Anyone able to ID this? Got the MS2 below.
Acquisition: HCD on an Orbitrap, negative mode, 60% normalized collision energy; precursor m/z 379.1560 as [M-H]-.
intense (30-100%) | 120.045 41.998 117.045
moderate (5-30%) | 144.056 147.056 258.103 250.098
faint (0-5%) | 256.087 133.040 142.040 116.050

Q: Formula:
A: C24H20N4O
Q: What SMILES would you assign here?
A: O=C(NC(Cc1c[nH]c2ccccc12)c1nc2ccccc2[nH]1)c1ccccc1
